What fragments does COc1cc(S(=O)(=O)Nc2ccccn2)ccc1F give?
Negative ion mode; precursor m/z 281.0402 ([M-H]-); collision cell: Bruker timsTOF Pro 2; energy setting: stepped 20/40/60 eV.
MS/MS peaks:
| m/z | rel. int. | ion |
|---|---|---|
| 91.030 | 4 | C5H3N2- |
| 93.046 | 7 | C5H5N2- |
| 110.018 | 4 | C6H3FO- |
| 126.013 | 2 |  |
| 136.020 | 12 |  |
| 175.042 | 3 |  |
| 175.046 | 2 |  |
| 201.046 | 5 |  |
| 202.055 | 100 |  |
| 217.078 | 14 |  |
| 281.040 | 85 | C12H10FN2O3S- |
